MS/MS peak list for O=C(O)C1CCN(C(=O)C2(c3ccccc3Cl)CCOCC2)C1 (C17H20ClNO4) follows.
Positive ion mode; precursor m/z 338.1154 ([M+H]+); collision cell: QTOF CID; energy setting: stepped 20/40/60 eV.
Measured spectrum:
over 30% at m/z 125.0161 [C7H6Cl+],195.0581 [C11H12ClO+],338.1156 [C17H21ClNO4+].
5 to 30% at m/z 116.0647 [C9H8+],130.0784 [C10H10+],139.0319 [C8H8Cl+],142.0783 [C11H10+],151.0317 [C9H8Cl+],165.0473 [C10H10Cl+],177.0474 [C11H10Cl+].
